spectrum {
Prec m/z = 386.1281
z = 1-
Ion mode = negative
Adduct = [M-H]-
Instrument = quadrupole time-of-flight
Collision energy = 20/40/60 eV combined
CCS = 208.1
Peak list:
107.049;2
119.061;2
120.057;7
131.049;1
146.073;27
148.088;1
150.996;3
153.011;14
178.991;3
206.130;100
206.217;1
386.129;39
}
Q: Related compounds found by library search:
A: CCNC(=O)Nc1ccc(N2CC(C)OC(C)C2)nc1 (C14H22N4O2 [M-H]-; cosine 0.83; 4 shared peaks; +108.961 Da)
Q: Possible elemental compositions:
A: C12H24Cl2FN7O2 (+0.3 ppm), C20H22ClN3O3 (+1.1 ppm), C10H19F6N5O4 (+3.2 ppm), C18H18F5N3O (-4.2 ppm), C11H23F2N7O2S2 (+8.0 ppm); 110 CHNOPSFCl formulas within 10 ppm
Q: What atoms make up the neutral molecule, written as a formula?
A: C20H22ClN3O3
Q: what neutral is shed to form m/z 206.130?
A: C9H5ClO2
Q: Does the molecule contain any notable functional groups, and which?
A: amide; benzene ring; pyridine; morpholine; aryl chloride
Q: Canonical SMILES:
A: CC1CN(c2ccc(NC(=O)C3Cc4cc(Cl)ccc4O3)cn2)CC(C)O1
